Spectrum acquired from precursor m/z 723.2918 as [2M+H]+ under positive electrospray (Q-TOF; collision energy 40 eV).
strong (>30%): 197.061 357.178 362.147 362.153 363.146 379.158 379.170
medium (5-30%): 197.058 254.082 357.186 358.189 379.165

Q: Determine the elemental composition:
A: C21H19N3O3
Q: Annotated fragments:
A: 254.082 C15H12NO3+
Q: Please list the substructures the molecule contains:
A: amide; benzene ring; pyridine
Q: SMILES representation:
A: c1cnccc1CNC(=O)CNC(=O)c1ccc(Oc2ccccc2)cc1
